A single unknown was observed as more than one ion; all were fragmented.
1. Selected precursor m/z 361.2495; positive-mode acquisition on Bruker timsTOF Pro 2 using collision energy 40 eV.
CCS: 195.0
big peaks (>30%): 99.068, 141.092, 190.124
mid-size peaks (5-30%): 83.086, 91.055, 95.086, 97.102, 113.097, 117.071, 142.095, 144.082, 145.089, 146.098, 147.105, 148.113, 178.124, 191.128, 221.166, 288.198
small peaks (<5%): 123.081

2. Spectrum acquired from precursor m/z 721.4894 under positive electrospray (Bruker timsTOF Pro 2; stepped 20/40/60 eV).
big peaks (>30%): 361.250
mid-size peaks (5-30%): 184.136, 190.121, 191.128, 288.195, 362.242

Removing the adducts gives 360.2422 from 361.2495 as [M+H]+, 360.2411 from 721.4894 as [2M+H]+.
Identify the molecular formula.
C21H32N2O3
Write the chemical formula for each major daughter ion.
from the [M+H]+ precursor, 190.124 C12H16NO+, 141.092 C8H13O2+, 113.097 C7H13O+, 99.068 C5H9NO+, 95.086 C7H11+
Structural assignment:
CCC1CC(C(=O)N(C)CC2OCCN(C)C2c2ccccc2)CCO1
